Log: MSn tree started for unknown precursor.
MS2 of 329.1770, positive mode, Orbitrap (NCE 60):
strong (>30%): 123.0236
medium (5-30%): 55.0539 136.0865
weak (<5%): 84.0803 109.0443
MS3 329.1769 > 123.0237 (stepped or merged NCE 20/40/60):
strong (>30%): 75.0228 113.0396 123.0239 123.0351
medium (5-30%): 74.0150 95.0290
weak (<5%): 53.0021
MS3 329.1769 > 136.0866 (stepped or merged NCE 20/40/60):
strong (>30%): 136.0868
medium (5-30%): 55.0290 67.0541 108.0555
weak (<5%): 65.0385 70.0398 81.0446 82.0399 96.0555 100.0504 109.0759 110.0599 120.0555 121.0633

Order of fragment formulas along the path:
C18H22FN4O+ -(C11H18N4)-> C7H4FO+
C18H22FN4O+ -(C11H12FNO)-> C7H10N3+
Q: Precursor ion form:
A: [M+H]+
Q: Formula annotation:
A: C18H21FN4O
Q: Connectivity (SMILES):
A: c1cccc(F)c1C(=O)N1CCCCC1c1nncn1CC1CC1
Q: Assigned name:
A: 2-[4-(CYCLOPROPYLMETHYL)-4H-1,2,4-TRIAZOL-3-YL]-1-(2-FLUOROBENZOYL)PIPERIDINE
